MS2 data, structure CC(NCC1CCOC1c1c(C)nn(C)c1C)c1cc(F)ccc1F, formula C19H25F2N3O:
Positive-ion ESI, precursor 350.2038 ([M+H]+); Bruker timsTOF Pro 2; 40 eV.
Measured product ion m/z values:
over 30%: 141.0518 [C8H7F2+], 181.1340 [C10H17N2O+] | 5 to 30%: 111.0929 [C6H11N2+], 121.0456, 123.0925, 151.1241 | up to 5%: 135.0921 [C8H11N2+], 150.1163, 163.1236, 170.0785 [C9H10F2N+]
